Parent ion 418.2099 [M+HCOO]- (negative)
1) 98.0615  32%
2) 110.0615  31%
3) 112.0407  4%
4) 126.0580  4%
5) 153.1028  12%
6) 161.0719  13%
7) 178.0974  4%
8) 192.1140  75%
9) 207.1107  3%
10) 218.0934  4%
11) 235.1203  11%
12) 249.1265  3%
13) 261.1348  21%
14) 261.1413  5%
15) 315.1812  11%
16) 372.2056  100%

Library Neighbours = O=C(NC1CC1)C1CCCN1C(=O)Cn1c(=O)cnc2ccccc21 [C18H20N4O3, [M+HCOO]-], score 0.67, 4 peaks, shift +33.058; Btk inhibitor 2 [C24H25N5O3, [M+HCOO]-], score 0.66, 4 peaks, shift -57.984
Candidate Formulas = C19H27N5O3 (+0.8 ppm), C19H35NO2S2 (+2.1 ppm), C19H30ClF2N3 (+5.5 ppm), C19H27F4N3 (-6.5 ppm), C24H27N3O (-10.0 ppm); 43 CHNOPSFCl formulas within 10 ppm
Formula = C19H27N5O3
Fragments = 372.2056 C19H26N5O3-, 261.1348 C13H17N4O2-, 192.1140 C10H14N3O-, 110.0615 C6H8NO-, 98.0615 C5H8NO-
Smiles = Cc1noc(C)c1CC(C)NC(=O)C1CCC(=O)N(C)C1c1cnn(C)c1
Instrument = Bruker timsTOF Pro 2
Collision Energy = 40 eV
Ccs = 197.7
